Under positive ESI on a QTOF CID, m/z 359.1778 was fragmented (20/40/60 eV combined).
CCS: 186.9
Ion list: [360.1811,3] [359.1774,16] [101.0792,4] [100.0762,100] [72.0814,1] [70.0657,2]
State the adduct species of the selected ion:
[M+H]+
Assigned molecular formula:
C20H23FN2O3
Name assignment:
N-{4-[(3-fluorophenyl)methoxy]-2-methylphenyl}-4-methylmorpholine-3-carboxamide
Which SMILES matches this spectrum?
Fc1cccc(COc2ccc(NC(=O)C3COCCN3C)c(C)c2)c1
